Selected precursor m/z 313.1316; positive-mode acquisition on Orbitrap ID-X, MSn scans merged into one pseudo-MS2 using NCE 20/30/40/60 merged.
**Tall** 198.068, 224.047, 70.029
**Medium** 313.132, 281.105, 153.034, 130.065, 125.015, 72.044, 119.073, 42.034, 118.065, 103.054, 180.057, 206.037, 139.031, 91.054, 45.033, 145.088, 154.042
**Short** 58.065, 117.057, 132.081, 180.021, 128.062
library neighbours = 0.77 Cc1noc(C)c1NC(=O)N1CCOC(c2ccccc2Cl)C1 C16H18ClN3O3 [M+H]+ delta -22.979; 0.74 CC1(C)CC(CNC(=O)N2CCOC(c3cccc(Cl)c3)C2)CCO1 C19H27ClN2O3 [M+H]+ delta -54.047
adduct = [M+H]+
candidate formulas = C15H21ClN2O3 (+0.8 ppm), C13H23ClF2N2S (+1.5 ppm), C11H22FN2O5P (-2.3 ppm); 20 CHNOPSFCl formulas within 5 ppm
formula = C15H21ClN2O3
diagnostic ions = 125.015 = chlorobenzyl
groups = methoxy, urea, benzene ring, morpholine, aryl chloride
smiles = COCC(C)NC(=O)N1CCOC(c2ccc(Cl)cc2)C1
